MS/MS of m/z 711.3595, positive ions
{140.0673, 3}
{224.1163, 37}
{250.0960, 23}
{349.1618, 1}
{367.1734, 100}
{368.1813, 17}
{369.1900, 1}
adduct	[2M+Na]+
formula	C18H24N4O3
fragments	367.1734 C18H24N4NaO3+; 250.0960 C13H13N3NaO+; 224.1163 C12H15N3Na+
smiles	Cc1cc(C)cc(-n2nc(NC(=O)NC3(CO)CCOC3)cc2C)c1
instrument	Bruker timsTOF Pro 2
collision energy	60 eV
ccs	275.5
